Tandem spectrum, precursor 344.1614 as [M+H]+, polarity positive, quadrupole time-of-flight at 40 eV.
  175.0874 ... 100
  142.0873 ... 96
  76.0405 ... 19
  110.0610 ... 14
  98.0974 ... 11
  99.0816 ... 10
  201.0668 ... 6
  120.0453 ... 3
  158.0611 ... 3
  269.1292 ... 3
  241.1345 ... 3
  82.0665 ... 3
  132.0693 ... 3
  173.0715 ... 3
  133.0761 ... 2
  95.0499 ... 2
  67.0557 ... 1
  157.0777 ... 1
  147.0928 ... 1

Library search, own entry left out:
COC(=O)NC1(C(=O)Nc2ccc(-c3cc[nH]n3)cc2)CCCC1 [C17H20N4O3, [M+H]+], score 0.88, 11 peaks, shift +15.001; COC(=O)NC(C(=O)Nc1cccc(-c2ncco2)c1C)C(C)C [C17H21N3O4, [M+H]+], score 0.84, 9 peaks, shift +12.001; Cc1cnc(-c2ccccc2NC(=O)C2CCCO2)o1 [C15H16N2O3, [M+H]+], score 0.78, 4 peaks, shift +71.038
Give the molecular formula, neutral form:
C18H21N3O4
Substructure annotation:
amide; methoxy; carbamate; benzene ring
Name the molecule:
methyl N-(1-{[3-(5-methyl-1,3-oxazol-2-yl)phenyl]carbamoyl}cyclopentyl)carbamate
Tentative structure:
COC(=O)NC1(C(=O)Nc2cccc(-c3ncc(C)o3)c2)CCCC1
